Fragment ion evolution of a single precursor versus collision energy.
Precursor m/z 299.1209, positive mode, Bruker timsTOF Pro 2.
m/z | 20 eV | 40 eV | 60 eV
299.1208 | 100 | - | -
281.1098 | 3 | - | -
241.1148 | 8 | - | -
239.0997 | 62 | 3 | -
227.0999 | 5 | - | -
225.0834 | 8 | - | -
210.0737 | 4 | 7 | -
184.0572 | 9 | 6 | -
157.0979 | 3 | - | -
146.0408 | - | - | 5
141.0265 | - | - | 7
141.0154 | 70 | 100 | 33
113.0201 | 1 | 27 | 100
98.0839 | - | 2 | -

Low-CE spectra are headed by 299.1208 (C14H17F2N2O3+); high-CE spectra are headed by 113.0201 (C6H3F2+).
adduct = [M+H]+
fragments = 239.0997 C12H13F2N2O+, 141.0154 C7H3F2O+, 113.0201 C6H3F2+
formula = C14H16F2N2O3
smiles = COCC(=O)N1CCN(C(=O)c2cc(F)cc(F)c2)CC1
